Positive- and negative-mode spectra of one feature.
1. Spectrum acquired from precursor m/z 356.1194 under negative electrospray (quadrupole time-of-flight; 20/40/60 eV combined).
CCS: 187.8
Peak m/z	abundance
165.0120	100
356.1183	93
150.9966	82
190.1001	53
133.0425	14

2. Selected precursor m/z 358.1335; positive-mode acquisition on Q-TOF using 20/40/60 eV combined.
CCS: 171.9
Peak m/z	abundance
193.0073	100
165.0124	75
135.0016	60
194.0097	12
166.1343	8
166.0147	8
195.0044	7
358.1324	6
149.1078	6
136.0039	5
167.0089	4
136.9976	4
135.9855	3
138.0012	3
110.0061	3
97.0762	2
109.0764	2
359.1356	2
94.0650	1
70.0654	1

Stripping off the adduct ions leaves 357.1267 from 356.1194 as [M-H]-, 357.1262 from 358.1335 as [M+H]+.
Question: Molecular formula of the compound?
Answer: C17H19N5O2S
Question: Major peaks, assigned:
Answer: from the [M+H]+ precursor, 193.0073 C8H5N2O2S+, 166.1343 C9H16N3+, 165.0124 C7H5N2OS+, 149.1078 C9H13N2+, 135.0016 C6H3N2S+
Question: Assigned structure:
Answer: Cc1n[nH]c(C)c1C1CCCN1C(=O)Cn1cnc2sccc2c1=O
